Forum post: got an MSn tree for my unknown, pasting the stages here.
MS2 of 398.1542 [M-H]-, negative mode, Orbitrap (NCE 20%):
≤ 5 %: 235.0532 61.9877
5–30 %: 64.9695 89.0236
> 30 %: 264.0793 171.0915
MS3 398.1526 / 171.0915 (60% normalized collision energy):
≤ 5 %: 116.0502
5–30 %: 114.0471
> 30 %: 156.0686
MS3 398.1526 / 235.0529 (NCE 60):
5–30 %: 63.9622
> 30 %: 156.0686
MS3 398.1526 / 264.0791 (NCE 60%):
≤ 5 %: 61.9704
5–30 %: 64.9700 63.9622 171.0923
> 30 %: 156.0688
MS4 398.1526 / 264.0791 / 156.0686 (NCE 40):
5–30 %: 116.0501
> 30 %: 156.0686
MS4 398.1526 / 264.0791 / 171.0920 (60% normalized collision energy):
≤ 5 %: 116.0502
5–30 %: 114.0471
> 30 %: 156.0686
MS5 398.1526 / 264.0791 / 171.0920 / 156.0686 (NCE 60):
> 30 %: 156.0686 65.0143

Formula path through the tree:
C21H24N3O3S-, minus C10H13NO3S gives C11H11N2-
Q: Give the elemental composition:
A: C21H25N3O3S
Q: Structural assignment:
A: COc1ccc(CCS(=O)(=O)NCCc2ccc(-c3ccnn3C)cc2)cc1
